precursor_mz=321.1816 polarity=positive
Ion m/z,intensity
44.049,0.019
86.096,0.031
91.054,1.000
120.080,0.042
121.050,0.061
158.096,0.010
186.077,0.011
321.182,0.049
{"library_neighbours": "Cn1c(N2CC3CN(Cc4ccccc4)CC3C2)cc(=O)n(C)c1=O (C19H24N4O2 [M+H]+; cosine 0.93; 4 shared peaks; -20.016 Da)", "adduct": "[M+H]+", "candidate_formulas": "C17H30ClFS (+0.8 ppm), C18H20N6 (-1.9 ppm), C17H24N2O4 (+2.2 ppm); 12 CHNOPSFCl formulas within 5 ppm", "formula": "C18H20N6", "fragments": "121.050 C5H5N4+, 120.080 C8H10N+, 91.054 C7H7+", "smiles": "c1ccc(CN2CC3CN(c4ncnc5[nH]ncc45)CC3C2)cc1", "name": "2-benzyl-5-{1H-pyrazolo[3,4-d]pyrimidin-4-yl}-octahydropyrrolo[3,4-c]pyrrole", "instrument": "Orbitrap ID-X", "collision_energy": "NCE 45"}
